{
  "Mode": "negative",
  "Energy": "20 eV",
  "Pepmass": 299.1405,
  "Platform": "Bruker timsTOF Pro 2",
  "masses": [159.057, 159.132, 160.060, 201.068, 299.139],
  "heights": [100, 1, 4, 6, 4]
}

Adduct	[M-H]-
Neutral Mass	300.1474
Candidate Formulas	C9H22ClFN6O2 (+0.3 ppm), C17H20N2O3 (+1.3 ppm), C12H21ClN6O (+4.1 ppm), C15H17FN6 (-7.0 ppm), C14H24N2O3S (-10.0 ppm); 33 CHNOPSFCl formulas within 10 ppm
Formula	C17H20N2O3
Smiles	O=C(CC1(O)CCCCC1)Nc1cccc(-c2ncco2)c1
